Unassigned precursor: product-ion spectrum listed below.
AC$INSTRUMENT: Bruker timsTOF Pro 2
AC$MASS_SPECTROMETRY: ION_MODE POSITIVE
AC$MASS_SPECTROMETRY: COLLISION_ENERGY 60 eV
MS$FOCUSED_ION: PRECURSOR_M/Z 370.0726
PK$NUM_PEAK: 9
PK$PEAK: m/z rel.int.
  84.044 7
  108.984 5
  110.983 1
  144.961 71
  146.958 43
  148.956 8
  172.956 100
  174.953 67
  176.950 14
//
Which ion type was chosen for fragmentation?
[M+H]+
Elemental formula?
C16H17Cl2N3O3
Any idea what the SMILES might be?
O=C1CC(NC(=O)C2CCCN2C(=O)c2cc(Cl)cc(Cl)c2)CN1
